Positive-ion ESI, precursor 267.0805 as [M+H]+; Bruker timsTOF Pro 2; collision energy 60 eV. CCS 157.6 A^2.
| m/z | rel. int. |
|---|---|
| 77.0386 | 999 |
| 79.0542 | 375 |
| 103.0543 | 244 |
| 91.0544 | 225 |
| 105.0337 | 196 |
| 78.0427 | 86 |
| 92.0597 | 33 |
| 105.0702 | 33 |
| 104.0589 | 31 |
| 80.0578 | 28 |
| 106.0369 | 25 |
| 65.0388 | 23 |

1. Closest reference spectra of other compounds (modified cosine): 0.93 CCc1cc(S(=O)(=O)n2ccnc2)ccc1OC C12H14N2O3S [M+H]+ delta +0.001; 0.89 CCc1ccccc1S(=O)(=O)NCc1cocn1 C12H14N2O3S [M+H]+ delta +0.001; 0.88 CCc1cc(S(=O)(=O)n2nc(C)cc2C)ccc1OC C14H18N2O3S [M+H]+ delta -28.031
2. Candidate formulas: C12H12ClFN4 (-0.9 ppm), C12H14N2O3S (+2.7 ppm), C17H11FO2 (-4.1 ppm), C6H14ClF3N4O2 (-9.5 ppm); 32 CHNOPSFCl formulas within 10 ppm
3. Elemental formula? C12H14N2O3S
4. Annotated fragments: 103.0543 C8H7+; 79.0542 C6H7+; 77.0386 C6H5+
5. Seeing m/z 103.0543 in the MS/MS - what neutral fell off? C4H8N2O3S
6. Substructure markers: 91.0544 = benzyl/tropylium, 77.0386 = phenyl
7. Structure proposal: CCc1ccc(OC)c(S(=O)(=O)n2ccnc2)c1
